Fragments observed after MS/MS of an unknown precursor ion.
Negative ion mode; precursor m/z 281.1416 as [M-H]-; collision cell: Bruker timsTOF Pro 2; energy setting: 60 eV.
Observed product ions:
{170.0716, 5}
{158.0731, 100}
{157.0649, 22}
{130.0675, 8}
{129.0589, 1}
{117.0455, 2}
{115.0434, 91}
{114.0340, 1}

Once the [M-H]- adduct is accounted for, M = 281.1416 + 1.0073 = 282.1489 Da.
19 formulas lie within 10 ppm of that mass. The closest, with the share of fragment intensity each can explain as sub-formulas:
C13H19FN4O2 -1.2 ppm, 98%
C16H18N4O +2.9 ppm, 100%
C9H15FN10 +8.4 ppm, 100%
Tied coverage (C16H18N4O / C9H15FN10). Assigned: C16H18N4O | +2.9 ppm | RDBE 10
MS2 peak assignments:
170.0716 C10H8N3-, loss of C6H9NO
158.0731 C9H8N3-, loss of C7H9NO
Annotation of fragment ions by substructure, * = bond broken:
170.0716 *CCc1nc(-c2ccccc2)n[nH]1
158.0731 *Cc1nc(-c2ccccc2)n[nH]1
Candidate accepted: C(CNC(=O)C1CC=CC1)c1nc(-c2ccccc2)n[nH]1, C16H18N4O.
